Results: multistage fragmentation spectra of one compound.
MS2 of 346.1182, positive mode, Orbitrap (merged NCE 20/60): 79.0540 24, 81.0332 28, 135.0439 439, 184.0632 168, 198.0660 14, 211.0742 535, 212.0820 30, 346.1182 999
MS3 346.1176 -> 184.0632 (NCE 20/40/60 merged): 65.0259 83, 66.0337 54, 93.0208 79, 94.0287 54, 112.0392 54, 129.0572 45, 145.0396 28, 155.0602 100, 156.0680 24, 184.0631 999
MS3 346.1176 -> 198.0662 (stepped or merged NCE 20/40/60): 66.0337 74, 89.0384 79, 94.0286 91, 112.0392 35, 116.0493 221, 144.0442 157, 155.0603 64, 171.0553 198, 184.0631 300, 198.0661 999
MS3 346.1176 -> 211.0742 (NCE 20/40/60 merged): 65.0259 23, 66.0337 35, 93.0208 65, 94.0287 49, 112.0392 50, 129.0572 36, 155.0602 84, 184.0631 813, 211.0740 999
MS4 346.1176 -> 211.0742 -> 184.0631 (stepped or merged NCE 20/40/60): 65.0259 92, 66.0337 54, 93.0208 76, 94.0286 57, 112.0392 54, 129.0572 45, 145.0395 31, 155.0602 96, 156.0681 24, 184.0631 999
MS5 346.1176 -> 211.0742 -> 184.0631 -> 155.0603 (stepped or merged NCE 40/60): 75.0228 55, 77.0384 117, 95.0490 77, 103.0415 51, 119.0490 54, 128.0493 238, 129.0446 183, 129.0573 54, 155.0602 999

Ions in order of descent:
C20H16N3O3+ -(C6H5N3O)-> C14H11O2+
ADDUCT	[M+H]+
FORMULA	C20H15N3O3
SMILES	c1cnc2nc(-c3ccc(NCc4ccc5c(c4)OCO5)cc3)oc2c1
NAME	N-(1,3-benzodioxol-5-ylmethyl)-4-([1,3]oxazolo[4,5-b]pyridin-2-yl)aniline
